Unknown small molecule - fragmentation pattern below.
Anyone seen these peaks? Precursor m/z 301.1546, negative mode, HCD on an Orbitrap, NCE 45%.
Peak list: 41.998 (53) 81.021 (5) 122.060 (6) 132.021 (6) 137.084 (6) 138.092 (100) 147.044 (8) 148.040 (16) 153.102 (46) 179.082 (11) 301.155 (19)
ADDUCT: [M-H]-
FORMULA: C17H22N2O3
SMILES: COc1ccc(CC(=O)NNC2=CC(=O)CC(C)(C)C2)cc1
NAME: N'-(5,5-dimethyl-3-oxo-1-cyclohexen-1-yl)-2-(4-methoxyphenyl)acetohydrazide
